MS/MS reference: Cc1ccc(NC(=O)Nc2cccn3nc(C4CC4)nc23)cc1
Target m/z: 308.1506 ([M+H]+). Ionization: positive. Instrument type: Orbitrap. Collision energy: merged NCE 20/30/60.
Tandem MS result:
MZ|I
56.0492|9
81.0443|3
93.0569|3
106.0647|4
108.0552|5
108.0805|7
137.0341|5
146.0709|3
161.0454|4
173.0819|6
174.0660|5
175.0978|34
201.0769|100
290.1398|3
308.1506|88
